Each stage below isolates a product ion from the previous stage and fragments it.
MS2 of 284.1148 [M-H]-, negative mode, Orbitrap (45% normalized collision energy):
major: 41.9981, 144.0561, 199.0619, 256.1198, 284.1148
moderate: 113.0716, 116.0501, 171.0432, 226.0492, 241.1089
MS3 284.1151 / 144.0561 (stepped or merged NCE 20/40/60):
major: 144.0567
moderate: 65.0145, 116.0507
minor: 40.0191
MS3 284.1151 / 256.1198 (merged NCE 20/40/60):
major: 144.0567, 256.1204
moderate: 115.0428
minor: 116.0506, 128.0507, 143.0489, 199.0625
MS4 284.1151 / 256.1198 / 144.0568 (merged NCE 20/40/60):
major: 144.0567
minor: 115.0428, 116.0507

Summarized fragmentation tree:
C14H14N5O2-, minus C6H8N2O2 gives C8H6N3-
C14H14N5O2-, minus CO gives C13H14N5O-, minus C5H8N2O gives C8H6N3-
Provide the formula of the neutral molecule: C14H15N5O2. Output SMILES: O=C1CN(C(=O)c2cn[nH]c2-c2ccncc2)CCCN1.
